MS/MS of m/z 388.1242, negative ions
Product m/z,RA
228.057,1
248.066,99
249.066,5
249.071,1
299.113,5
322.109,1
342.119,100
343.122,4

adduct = [M+HCOO]-
candidate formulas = C15H20F2N3O2P (-0.4 ppm), C14H16F3N5O2 (+1.1 ppm), C18H24Cl2FN (-2.9 ppm), C9H17ClF3N9 (+3.6 ppm); 60 CHNOPSFCl formulas within 10 ppm
formula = C14H16F3N5O2
rdbe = 8
smiles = Cc1n[nH]cc1CNC(=O)NCc1ccnc(OCC(F)(F)F)c1
instrument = Bruker timsTOF Pro 2
collision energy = 20 eV
ccs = 191.4
